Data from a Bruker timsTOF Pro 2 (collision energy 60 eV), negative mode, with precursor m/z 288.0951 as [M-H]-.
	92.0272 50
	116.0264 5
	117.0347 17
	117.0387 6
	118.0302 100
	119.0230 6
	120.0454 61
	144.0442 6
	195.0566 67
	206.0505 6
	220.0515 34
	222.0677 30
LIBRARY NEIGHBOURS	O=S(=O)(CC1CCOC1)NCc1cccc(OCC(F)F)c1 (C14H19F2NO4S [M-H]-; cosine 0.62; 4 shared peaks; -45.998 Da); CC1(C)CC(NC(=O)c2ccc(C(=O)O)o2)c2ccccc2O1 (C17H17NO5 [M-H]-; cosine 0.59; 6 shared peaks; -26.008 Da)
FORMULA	C15H13F2N3O
NAME	2-({[3-(2,2-difluoroethoxy)phenyl]methyl}amino)pyridine-4-carbonitrile
SMILES	c1(C#N)ccnc(NCc2cccc(OCC(F)F)c2)c1
